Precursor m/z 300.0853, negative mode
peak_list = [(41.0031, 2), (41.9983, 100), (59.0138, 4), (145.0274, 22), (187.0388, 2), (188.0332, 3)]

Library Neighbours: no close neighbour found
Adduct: [M-H]-
Candidate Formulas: C14H14F3NO3 (0.0 ppm), C7H14F3N7OS (-2.3 ppm), C9H15ClF3N5O (+2.8 ppm), C8H15F3N5O2P (+3.4 ppm); 24 CHNOPSFCl formulas within 5 ppm
Formula: C14H14F3NO3
Rdbe: 7
Smiles: O=C(O)CC1(NC(=O)c2cccc(C(F)(F)F)c2)CCC1
Instrument: Orbitrap ID-X
Collision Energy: 60% (normalized)
